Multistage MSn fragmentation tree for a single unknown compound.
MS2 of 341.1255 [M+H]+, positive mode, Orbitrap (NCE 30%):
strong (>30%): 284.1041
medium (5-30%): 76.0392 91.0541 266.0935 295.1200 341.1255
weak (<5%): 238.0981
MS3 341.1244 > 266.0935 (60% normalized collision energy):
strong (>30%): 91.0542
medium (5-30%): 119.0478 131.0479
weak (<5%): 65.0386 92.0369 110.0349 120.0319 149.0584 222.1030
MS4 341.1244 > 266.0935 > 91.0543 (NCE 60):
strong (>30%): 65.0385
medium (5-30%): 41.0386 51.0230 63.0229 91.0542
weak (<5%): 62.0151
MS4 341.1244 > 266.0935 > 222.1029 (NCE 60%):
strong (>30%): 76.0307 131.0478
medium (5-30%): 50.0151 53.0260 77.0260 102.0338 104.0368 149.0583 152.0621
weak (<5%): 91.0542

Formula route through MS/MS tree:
C17H17N4O4+ -(C2H5NO2)-> C15H12N3O2+ -(C8H5N3O2)-> C7H7+
C17H17N4O4+ -(C2H5NO2)-> C15H12N3O2+ -(CO2)-> C14H12N3+
Formula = C17H16N4O4
Smiles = O=C(O)CNC(=O)c1c(=O)cc(CCc2ccccc2)n2[nH]cnc12
Name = Enarodustat
